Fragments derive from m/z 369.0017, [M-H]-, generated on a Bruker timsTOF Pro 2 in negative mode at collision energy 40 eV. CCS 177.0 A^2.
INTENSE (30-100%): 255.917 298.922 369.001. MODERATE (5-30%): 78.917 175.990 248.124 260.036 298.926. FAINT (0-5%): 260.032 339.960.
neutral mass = 370.0084
diagnostic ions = 78.917 = bromide
formula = C15H16BrClN2O2
smiles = CCC(C)(C)NC(=O)c1c[nH]c2c(Cl)cc(Br)cc2c1=O
